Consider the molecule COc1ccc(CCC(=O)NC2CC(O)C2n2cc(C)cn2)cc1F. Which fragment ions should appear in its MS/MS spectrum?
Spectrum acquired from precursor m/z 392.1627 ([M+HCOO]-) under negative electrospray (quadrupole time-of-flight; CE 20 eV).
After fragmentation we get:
#Product m/z|abundance|Annotation
148.0879|73|C8H10N3-
149.0709|196|C8H9N2O-
181.0549|22|C9H8FNO2-
196.0778|351|C10H11FNO2-
222.0938|26|C12H13FNO2-
328.1471|443|C18H19FN3O2-
346.1581|999|C18H21FN3O3-
